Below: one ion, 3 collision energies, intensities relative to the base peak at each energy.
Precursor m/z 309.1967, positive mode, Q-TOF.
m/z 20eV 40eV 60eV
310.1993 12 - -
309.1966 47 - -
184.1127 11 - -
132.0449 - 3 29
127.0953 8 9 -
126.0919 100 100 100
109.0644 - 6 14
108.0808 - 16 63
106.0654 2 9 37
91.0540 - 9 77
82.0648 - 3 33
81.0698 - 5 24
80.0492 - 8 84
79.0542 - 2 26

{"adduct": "[M+H]+", "fragments": "184.1127 C13H14N+, 132.0449 C8H6NO+, 126.0919 C7H12NO+, 109.0644 C7H9O+, 108.0808 C7H10N+, 106.0654 C7H8N+, 91.0540 C7H7+, 82.0648 C5H8N+", "formula": "C20H24N2O", "smiles": "O=C(CCC1CCCN1)Nc1ccccc1Cc1ccccc1"}
